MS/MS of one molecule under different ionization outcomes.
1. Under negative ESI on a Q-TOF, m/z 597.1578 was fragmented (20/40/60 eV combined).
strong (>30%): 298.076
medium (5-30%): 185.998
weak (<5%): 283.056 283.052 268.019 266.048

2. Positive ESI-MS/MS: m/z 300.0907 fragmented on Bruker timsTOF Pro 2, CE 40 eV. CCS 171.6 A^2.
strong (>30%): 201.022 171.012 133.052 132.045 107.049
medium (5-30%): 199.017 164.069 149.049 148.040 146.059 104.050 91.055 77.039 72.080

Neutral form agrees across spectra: 299.0825 from 597.1578 as [2M-H]-, 299.0834 from 300.0907 as [M+H]+.
- What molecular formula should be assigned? C13H17NO5S
- Assign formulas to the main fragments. from the [2M-H]- precursor, 298.076 C13H16NO5S-, 185.998 C7H6O4S-
- Proposed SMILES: C=CC(C)NS(=O)(=O)c1ccc(OC)c(CC(=O)O)c1
